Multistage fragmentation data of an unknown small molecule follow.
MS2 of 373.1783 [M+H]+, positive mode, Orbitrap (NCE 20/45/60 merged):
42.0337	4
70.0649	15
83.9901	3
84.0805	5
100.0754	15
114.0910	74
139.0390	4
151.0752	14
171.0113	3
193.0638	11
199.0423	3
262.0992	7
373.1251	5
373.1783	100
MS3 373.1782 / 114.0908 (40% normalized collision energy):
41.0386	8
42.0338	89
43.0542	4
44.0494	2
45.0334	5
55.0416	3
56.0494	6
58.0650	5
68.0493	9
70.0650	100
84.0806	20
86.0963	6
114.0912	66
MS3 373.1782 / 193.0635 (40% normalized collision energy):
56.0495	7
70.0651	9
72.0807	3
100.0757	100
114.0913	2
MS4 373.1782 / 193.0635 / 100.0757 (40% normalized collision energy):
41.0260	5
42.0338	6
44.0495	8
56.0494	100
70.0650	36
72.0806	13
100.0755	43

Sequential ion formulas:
C17H29N2O5S+, minus C11H17NO4S gives C6H12NO+
C17H29N2O5S+, minus C11H16O2 gives C6H13N2O3S+, minus CH3NO2S gives C5H10NO+
Based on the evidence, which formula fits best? C17H28N2O5S
Canonical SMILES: CCOc1cc(S(=O)(=O)NCCN2CCOCC2)c(OCC)cc1C
